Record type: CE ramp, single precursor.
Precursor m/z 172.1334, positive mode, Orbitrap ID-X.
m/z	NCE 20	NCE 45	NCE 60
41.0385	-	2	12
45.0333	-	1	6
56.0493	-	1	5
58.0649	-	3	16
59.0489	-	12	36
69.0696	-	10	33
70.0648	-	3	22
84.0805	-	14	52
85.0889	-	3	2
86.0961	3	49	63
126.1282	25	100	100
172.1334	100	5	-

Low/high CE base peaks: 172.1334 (C9H18NO2+) / 126.1282 (C8H16N+).
How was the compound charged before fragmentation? [M+H]+
Peak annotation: 126.1282 C8H16N+; 86.0961 C5H12N+; 84.0805 C5H10N+; 70.0648 C4H8N+; 69.0696 C5H9+; 59.0489 C3H7O+; 58.0649 C3H8N+; 41.0385 C3H5+
Anyone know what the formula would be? C9H17NO2
Annotation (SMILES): CC(C)(C(=O)O)N1CCCCC1
